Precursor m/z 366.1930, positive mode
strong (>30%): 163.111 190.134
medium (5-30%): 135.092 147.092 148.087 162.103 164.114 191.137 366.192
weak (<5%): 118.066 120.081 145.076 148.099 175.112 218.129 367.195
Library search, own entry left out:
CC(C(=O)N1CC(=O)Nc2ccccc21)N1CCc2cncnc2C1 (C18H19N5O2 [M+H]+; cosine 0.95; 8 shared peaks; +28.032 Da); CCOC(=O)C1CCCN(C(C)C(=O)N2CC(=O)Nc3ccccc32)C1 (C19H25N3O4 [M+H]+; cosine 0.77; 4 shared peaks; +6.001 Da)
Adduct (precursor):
[M+H]+
Molecular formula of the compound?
C20H23N5O2
Tentative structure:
CCc1ncc2c(n1)CN(C(C)C(=O)N1CC(=O)Nc3ccccc31)CC2
MS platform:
Bruker timsTOF Pro 2
CE:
stepped 20/40/60 eV
Collision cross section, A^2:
193.0
